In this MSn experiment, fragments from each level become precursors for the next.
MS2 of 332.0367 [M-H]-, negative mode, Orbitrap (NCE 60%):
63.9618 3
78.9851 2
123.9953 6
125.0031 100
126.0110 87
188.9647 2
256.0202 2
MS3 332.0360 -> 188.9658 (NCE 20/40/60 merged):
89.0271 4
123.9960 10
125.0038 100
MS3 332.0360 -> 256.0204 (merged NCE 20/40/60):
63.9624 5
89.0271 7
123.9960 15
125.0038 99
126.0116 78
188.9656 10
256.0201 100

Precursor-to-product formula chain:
C13H15ClNO5S- -(C2H4O3)-> C11H11ClNO2S-
Best-fit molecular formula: C13H16ClNO5S. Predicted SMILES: COC(CS(=O)(=O)Nc1ccc(Cl)cc1C(=O)O)C1CC1.
